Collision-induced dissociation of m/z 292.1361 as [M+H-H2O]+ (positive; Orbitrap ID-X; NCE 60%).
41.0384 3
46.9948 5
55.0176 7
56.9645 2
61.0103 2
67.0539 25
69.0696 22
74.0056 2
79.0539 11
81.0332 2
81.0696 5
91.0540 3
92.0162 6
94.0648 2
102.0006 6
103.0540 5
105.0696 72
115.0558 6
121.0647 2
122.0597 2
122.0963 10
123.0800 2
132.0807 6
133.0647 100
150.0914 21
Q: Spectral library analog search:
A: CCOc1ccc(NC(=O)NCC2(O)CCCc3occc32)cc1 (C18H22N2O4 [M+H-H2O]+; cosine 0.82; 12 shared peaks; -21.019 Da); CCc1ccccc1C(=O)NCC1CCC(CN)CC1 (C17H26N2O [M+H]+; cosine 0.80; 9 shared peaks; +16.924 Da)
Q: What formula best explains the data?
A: C16H23NO3S
Q: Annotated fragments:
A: 133.0647 C9H9O+, 105.0696 C8H9+, 67.0539 C5H7+
Q: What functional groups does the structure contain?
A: amide, alcohol, thioether, furan
Q: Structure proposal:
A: O=C(CSC1CCCC1)NCC1(O)CCCc2occc21
Q: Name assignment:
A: 2-(cyclopentylsulfanyl)-N-[(4-hydroxy-4,5,6,7-tetrahydro-1-benzofuran-4-yl)methyl]acetamide
